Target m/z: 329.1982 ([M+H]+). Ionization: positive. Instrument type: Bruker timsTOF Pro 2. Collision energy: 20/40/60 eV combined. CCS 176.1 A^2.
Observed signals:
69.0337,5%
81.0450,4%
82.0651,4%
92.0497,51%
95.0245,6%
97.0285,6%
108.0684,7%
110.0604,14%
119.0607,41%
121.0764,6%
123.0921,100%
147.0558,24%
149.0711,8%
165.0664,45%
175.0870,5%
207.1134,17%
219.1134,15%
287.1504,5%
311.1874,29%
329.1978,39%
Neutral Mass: 328.1899
Precursor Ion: C18H25N4O2+
Neutral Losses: H2O (water) to 311.1874
Formula: C18H24N4O2
Rdbe: 9
Groups: amide; pyridine; pyrazole
Smiles: Cc1cccnc1N(C)C(=O)C1CCOC1c1ccnn1C(C)C
